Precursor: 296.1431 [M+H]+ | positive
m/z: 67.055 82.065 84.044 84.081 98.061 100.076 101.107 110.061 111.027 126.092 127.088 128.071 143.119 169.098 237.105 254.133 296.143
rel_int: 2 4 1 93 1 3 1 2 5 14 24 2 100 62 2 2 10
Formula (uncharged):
C14H21N3O2S
Characteristic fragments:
84.081 = tetrahydropyridinium (piperidine type)
What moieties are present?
amide, urea, piperidine, thiophene
What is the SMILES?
CC(=O)NC1CCCN(C(=O)NCCc2ccsc2)C1
MS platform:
Bruker timsTOF Pro 2
Collision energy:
stepped 20/40/60 eV
Collision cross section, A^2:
164.5
